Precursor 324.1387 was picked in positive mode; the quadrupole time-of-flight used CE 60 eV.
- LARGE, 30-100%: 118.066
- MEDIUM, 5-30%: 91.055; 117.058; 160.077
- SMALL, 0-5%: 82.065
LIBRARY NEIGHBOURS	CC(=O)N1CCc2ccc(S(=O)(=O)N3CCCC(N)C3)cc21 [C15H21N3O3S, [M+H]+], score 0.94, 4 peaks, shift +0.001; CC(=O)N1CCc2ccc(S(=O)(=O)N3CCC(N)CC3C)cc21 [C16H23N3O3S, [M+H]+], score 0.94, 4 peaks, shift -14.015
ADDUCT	[M+H]+
FORMULA	C15H21N3O3S
GROUPS	amide; primary amine; sulfonamide; benzene ring; pyrrolidine
SMILES	CC(=O)N1CCc2ccc(S(=O)(=O)N3CCC(CN)C3)cc21
